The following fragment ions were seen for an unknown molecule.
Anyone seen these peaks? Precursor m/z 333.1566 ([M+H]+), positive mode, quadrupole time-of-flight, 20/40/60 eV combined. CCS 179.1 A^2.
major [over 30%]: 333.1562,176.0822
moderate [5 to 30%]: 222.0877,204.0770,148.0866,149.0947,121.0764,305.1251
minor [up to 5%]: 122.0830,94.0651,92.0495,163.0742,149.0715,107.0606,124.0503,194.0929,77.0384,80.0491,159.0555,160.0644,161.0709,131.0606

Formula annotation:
C16H20N4O4
Give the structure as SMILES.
Cc1nc2cc(=O)[nH]n2c(C)c1CC(=O)N(CC(=O)O)C1CCC1
